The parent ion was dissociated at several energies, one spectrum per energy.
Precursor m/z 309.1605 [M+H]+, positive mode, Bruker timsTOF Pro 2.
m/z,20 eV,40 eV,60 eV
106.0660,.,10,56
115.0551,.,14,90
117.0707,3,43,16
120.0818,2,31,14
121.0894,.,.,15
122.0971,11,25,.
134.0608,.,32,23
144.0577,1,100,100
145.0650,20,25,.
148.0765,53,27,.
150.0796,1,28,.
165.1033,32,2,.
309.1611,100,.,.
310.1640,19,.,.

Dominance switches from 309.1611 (C19H21N2O2+) to 144.0577 (C10H8O+) across the collision energy range.
Q: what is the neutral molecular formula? C19H20N2O2. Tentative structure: c1ccc2oc(CCNC(=O)c3cccc(N(C)C)c3)cc2c1. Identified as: N-[2-(1-benzofuran-2-yl)ethyl]-3-(dimethylamino)benzamide.
